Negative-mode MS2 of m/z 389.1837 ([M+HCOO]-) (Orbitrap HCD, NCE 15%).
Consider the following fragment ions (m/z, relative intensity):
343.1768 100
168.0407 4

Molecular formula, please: C18H24N4O3. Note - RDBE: 9. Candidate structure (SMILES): O=C(NCCN1C(=O)CNC1=O)N1CCC(Cc2ccccc2)CC1. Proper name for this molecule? 4-benzyl-N-[2-(2,5-dioxoimidazolidin-1-yl)ethyl]piperidine-1-carboxamide.
